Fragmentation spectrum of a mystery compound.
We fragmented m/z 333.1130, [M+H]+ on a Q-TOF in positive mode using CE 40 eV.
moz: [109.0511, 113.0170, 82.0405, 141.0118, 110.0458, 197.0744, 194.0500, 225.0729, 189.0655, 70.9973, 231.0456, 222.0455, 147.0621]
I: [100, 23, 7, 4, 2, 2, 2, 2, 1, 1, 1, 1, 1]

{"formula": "C14H16N6O2S", "smiles": "CC(C)(C)C(=O)Nc1nc(Cc2nc(-c3c[nH]cn3)no2)cs1"}
